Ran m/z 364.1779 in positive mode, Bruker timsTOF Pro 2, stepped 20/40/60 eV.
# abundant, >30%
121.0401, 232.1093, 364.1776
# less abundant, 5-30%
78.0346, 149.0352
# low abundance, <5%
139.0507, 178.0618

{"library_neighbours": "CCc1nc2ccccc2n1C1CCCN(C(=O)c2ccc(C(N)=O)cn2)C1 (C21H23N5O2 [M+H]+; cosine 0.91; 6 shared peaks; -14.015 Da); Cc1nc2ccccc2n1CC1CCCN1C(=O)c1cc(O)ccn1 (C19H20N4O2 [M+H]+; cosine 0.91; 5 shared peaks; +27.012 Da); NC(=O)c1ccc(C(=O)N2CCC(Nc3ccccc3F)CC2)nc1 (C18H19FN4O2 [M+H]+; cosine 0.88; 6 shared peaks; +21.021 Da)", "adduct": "[M+H]+", "formula": "C20H21N5O2", "name": "6-{2-[(2-methyl-1H-1,3-benzodiazol-1-yl)methyl]pyrrolidine-1-carbonyl}pyridine-3-carboxamide", "smiles": "Cc1nc2ccccc2n1CC1CCCN1C(=O)c1ccc(C(N)=O)cn1"}
